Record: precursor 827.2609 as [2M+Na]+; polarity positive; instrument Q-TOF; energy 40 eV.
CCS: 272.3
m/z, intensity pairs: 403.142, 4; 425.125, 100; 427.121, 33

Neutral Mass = 402.1346
Formula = C21H23ClN2O4
Precursor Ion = C42H46Cl2N4NaO8+
